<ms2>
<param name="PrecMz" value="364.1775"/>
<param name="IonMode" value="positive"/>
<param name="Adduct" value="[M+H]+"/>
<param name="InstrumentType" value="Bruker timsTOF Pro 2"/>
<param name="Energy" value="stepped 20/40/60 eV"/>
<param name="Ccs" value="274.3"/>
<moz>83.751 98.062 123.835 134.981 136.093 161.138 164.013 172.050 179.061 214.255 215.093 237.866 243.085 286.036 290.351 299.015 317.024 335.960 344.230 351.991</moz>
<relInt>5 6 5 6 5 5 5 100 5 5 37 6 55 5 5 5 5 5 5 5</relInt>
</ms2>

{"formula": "C20H21N5O2", "smiles": "CCc1ccccc1NC(=O)CN(C)C(=O)c1cnn(-c2ccccc2)n1"}
